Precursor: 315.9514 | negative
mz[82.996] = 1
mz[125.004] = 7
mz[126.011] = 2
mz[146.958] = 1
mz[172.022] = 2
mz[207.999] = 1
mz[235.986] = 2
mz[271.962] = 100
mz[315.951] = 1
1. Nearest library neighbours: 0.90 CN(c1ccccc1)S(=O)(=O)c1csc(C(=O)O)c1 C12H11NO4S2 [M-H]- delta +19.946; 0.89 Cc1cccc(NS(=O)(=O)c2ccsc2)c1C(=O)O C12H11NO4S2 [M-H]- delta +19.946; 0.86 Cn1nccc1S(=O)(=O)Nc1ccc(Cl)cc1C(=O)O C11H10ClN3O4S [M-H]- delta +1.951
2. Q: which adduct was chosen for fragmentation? [M-H]-
3. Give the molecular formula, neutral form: C11H8ClNO4S2
4. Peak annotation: 271.962 C10H7ClNO2S2-
5. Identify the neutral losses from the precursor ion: CO2 (carbon dioxide) to 271.962
6. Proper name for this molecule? 2-chloro-6-(thiophene-3-sulfonamido)benzoic acid
7. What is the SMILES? O=C(O)c1c(Cl)cccc1NS(=O)(=O)c1ccsc1
8. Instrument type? Bruker timsTOF Pro 2
9. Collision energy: stepped 20/40/60 eV
10. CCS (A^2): 159.7
